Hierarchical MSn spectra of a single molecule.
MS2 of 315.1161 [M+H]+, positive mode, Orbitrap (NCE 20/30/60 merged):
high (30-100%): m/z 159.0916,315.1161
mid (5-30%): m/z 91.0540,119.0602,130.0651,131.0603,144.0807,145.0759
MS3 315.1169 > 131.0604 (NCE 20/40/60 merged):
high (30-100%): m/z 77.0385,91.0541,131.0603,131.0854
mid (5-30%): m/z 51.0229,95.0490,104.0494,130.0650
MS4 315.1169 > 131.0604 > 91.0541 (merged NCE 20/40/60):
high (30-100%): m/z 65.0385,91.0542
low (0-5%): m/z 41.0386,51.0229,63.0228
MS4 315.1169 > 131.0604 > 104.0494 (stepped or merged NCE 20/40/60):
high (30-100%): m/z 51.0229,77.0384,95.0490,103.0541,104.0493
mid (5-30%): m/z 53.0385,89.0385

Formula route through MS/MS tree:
C17H19N2O2S+ -(C9H12O2S)-> C8H7N2+ -(CN2)-> C7H7+
C17H19N2O2S+ -(C9H12O2S)-> C8H7N2+ -(CHN)-> C7H6N+
1. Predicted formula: C17H18N2O2S
2. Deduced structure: Cc1ccc(S(=O)(=O)NN=C(c2ccccc2)C2CC2)cc1
